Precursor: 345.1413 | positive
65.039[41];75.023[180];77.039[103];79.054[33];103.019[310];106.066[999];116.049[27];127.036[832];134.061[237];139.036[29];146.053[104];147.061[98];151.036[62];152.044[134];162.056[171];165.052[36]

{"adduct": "[M+H]+", "formula": "C19H18F2N2O2", "fragments": "162.056 C9H8NO2+; 127.036 C7H5F2+; 75.023 C6H3+", "diagnostic_ions": "77.039 = phenyl", "smiles": "N(C)C(=O)c1cccc(C(=O)N2CCCC2c2ccc(F)c(F)c2)c1", "name": "3-[2-(3,4-difluorophenyl)pyrrolidine-1-carbonyl]-N-methylbenzamide", "instrument": "Bruker timsTOF Pro 2", "collision_energy": "60 eV", "ccs": "175.6"}
